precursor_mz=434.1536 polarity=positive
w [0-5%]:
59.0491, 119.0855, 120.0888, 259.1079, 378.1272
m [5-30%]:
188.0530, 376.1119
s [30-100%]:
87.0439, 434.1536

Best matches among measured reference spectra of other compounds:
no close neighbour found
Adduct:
[M+H]+
Neutral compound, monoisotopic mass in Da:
433.1460
Which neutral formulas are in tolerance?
C24H23N3O3S (+0.7 ppm), C23H25ClFNO4 (+1.6 ppm), C15H23F4N3O7 (-2.1 ppm), C18H25ClF5NO3 (+4.6 ppm), C9H21F6N9O2S (+4.6 ppm); 98 CHNOPSFCl formulas within 5 ppm
What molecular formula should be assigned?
C24H23N3O3S
Product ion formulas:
376.1119 C21H18N3O2S+; 188.0530 C11H10NS+; 87.0439 C4H7O2+
Top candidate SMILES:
c1(CC2OCCCO2)nn(Cc2nc(-c3ccc(C)cc3)cs2)c(=O)c2ccccc12
Which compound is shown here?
PHT-7.3
Which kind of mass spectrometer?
Orbitrap ID-X
Energy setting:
NCE 20
